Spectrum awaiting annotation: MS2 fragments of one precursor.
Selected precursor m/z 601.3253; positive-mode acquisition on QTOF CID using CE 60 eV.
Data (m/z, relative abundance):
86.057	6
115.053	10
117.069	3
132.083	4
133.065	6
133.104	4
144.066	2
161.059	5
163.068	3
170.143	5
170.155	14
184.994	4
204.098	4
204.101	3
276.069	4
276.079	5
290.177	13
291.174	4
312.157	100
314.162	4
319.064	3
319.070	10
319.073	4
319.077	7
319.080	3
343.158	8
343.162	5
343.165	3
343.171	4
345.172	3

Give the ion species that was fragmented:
[2M+Na]+
Neutral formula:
C17H23NO3
Best-matching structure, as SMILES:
CC1N(C(=O)c2ccccc2OC2CC2)CCOC1(C)C
